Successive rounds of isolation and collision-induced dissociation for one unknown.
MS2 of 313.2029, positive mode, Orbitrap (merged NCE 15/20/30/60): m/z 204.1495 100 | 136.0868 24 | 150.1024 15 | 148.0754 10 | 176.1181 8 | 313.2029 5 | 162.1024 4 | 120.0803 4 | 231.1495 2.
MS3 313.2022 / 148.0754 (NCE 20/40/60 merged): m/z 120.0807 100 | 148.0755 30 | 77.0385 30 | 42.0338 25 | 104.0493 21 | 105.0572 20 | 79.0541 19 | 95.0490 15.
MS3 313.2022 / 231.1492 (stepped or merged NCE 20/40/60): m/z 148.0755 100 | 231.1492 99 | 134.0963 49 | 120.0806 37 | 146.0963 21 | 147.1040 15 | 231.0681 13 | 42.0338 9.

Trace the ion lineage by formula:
C18H25N4O+, minus C9H15N3 gives C9H10NO+
- Fragmented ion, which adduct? [M+H]+
- Formula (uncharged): C18H24N4O
- Give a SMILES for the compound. Cc1cc(C)nc(N2CCC(COc3ncccc3C)CC2)n1
